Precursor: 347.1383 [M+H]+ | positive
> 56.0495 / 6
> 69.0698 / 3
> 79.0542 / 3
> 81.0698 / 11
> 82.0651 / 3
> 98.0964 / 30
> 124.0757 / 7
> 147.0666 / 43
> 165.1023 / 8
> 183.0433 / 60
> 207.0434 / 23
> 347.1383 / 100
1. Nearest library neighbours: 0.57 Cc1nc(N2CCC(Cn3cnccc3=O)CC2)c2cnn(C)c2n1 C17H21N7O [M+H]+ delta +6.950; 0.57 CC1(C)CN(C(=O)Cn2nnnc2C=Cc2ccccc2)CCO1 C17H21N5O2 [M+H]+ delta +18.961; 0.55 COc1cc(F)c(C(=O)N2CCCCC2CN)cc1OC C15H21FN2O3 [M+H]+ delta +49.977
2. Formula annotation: C16H19ClN6O
3. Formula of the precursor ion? C16H20ClN6O+
4. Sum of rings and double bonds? 10
5. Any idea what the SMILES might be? CC1CCN(C(=O)CC#N)CC1N(C)c1nc(Cl)nc2[nH]ccc12
6. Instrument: Orbitrap ID-X
7. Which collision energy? stepped or merged NCE 20/45/60
